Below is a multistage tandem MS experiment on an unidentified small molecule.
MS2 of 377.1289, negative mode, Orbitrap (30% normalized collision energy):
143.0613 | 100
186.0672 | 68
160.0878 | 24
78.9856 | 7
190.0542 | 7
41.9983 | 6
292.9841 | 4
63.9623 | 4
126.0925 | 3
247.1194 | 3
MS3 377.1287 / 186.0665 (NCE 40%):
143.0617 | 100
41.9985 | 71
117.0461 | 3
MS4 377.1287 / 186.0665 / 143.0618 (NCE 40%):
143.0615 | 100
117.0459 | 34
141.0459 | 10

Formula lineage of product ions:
C17H21N4O4S-, minus C7H13NO3S gives C10H8N3O-, minus CHNO gives C9H7N2-
Adduct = [M-H]-
Formula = C17H22N4O4S
Smiles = CC(NC(=O)N1CCOC2(CCS(=O)(=O)C2)C1)c1nc2ccccc2[nH]1
